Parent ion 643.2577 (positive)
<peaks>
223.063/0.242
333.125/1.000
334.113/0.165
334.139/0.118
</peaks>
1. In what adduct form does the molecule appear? [2M+Na]+
2. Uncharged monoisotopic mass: 310.1351
3. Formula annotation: C15H22N2O3S
4. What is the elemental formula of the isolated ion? C30H44N4NaO6S2+
5. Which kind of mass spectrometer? Bruker timsTOF Pro 2
6. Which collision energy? 60 eV
7. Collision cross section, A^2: 252.1
